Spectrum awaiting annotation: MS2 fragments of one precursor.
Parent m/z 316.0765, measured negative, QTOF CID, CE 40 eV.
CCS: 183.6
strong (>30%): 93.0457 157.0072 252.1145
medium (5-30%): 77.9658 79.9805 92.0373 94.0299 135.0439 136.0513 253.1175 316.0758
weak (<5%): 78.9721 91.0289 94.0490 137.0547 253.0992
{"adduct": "[M-H]-", "formula": "C15H15N3O3S", "smiles": "c1cc(S(N)(=O)=O)cnc1C(=O)NC1CCc2ccccc21"}
